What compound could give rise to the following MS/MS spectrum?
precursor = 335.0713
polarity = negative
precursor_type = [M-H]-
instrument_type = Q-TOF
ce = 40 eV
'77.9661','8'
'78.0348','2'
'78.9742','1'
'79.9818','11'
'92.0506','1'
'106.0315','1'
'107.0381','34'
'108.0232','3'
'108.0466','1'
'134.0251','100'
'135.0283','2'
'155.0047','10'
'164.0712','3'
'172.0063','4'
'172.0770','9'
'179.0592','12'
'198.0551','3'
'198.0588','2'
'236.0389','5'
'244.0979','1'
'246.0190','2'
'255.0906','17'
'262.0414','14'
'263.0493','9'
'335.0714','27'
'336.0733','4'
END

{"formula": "C15H16N2O5S", "smiles": "COCC(=O)Nc1ccc(Oc2ccc(S(N)(=O)=O)cc2)cc1"}
